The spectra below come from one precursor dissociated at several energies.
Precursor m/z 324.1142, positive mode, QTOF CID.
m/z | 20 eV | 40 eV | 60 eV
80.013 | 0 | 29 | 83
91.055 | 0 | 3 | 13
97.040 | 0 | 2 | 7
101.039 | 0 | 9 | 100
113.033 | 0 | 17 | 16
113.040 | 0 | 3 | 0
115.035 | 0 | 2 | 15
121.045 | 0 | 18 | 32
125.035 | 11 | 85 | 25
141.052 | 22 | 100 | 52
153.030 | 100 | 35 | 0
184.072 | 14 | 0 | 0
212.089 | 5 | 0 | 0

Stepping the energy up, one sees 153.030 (C6H5N2O3+) lose its lead to 101.039 (C8H5+).
1. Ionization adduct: [M+H]+
2. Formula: C15H15F2N3O3
3. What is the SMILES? CC(c1ccc(F)c(F)c1)N(C)C(=O)Cn1[nH]c(=O)ccc1=O
